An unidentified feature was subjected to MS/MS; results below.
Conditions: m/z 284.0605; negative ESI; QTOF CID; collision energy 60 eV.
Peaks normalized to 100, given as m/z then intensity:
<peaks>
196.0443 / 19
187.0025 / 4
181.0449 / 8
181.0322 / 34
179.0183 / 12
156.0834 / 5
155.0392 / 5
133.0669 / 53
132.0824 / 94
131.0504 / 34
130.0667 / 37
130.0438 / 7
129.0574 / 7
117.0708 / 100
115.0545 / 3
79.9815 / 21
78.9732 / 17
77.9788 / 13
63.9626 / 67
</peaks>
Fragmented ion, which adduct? [M-H]-
Mass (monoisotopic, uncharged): 285.0671
Elemental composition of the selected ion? C12H14NO5S-
Assign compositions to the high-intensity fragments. 196.0443 C9H10NO2S-; 181.0322 C9H9O2S-; 179.0183 C9H7O2S-; 117.0708 C9H9-; 79.9815 H2NO2S-; 78.9732 HNO2S-; 63.9626 O2S-
Assign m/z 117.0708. C9H9-
Mass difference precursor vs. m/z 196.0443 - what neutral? C3H4O3
Assigned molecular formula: C12H15NO5S
What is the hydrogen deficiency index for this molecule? 6
What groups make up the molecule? carboxylic acid; alcohol; sulfonamide; benzene ring
Identity: 2-(2,3-dihydro-1H-indene-5-sulfonamido)-3-hydroxypropanoic acid
In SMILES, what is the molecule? O=C(O)C(CO)NS(=O)(=O)c1ccc2c(c1)CCC2
